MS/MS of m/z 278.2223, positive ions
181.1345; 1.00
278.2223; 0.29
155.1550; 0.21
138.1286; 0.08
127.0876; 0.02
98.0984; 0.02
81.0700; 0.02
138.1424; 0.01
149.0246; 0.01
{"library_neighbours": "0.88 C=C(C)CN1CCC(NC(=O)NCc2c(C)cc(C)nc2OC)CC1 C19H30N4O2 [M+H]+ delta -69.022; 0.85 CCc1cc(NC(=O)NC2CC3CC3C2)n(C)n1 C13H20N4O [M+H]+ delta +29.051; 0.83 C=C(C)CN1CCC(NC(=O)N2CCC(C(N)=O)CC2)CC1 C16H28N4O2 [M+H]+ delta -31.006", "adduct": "[M+H-NH3]+", "candidate_formulas": "C16H30N4O (-1.3 ppm), C9H27FN10 (+3.9 ppm), C13H31FN4O2 (-5.2 ppm)", "formula": "C16H30N4O", "fragments": "181.1345 C10H17N2O+, 155.1550 C9H19N2+, 138.1286 C9H16N+", "rdbe": "4", "smiles": "NC1CCCCC1NC(=O)NC1CCN(CC2CC2)CC1", "name": "rac-3-[(1R,2R)-2-aminocyclohexyl]-1-[1-(cyclopropylmethyl)piperidin-4-yl]urea", "instrument": "Bruker timsTOF Pro 2", "collision_energy": "20 eV", "ccs": "172.0"}
